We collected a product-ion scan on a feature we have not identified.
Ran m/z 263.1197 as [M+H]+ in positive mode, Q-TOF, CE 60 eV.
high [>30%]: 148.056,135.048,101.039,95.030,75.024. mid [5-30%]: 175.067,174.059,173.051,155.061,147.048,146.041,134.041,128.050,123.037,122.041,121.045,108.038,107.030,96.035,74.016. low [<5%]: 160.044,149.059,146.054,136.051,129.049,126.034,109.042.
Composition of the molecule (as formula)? C14H15FN2O2
Give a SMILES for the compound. CCCOC(=O)Cc1ccn(-c2ccc(F)cc2)n1
